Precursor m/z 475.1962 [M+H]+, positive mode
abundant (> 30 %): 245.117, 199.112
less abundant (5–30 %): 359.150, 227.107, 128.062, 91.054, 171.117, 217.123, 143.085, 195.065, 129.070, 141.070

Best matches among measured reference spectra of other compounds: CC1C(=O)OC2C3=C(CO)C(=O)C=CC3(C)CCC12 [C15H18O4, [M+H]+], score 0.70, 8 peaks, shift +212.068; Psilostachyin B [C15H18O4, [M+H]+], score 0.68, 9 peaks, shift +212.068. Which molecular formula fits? C25H30O9. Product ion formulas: 359.150 C20H23O6+, 245.117 C15H17O3+, 199.112 C14H15O+. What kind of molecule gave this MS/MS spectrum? Lipids and lipid-like molecules > Prenol lipids > Terpene lactones. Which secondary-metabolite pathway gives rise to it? Terpenoids > Sesquiterpenoids > Guaiane sesquiterpenoids. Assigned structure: C=C1CC(OC(=O)C(=CCO)COC(=O)C(C)=CCO)C2C(=C)C(=O)OC2C2C(C)C(=O)CC12. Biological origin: Perityle vaseyi, Perityle emoryi. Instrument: Orbitrap ID-X, MSn scans merged into one pseudo-MS2. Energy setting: NCE 15/20/40/60 merged.
